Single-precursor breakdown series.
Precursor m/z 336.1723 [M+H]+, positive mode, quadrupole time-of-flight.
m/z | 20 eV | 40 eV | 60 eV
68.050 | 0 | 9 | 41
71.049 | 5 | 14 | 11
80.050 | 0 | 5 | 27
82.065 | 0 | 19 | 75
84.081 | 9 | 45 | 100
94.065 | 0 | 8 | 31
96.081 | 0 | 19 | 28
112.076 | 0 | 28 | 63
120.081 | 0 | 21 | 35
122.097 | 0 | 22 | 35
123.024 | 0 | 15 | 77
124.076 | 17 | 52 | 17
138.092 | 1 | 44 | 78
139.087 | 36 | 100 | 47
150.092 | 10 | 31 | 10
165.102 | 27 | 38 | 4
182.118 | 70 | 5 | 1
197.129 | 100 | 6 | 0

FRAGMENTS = 139.087 C7H11N2O+, 138.092 C8H12NO+, 124.076 C7H10NO+, 122.097 C8H12N+, 120.081 C8H10N+, 112.076 C6H10NO+, 96.081 C6H10N+, 94.065 C6H8N+
FORMULA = C17H22FN3O3
SMILES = COCC(O)CN1CCCCC1c1nnc(-c2ccccc2F)o1
